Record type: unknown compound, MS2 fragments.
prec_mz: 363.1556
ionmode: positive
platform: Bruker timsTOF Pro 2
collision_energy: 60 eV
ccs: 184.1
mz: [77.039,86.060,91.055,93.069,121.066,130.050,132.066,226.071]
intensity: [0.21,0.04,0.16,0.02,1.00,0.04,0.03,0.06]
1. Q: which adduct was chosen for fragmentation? [M+H]+
2. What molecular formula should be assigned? C18H22N2O6
3. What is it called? 4-{1-[(4-methoxyphenyl)methyl]-5-oxopyrrolidine-3-carbonyl}morpholine-2-carboxylic acid
4. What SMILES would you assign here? COc1ccc(CN2CC(C(=O)N3CCOC(C(=O)O)C3)CC2=O)cc1
